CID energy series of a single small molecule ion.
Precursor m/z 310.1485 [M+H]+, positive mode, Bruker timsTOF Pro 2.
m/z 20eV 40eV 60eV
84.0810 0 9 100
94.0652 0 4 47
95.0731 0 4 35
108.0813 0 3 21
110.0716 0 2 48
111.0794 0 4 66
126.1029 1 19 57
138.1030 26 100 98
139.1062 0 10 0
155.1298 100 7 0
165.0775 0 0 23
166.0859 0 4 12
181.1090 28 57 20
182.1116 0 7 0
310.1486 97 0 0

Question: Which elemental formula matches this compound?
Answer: C14H17F2N5O
Question: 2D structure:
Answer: CC(C)c1nnc(CNC(=O)Nc2cc(F)cc(F)c2)n1C
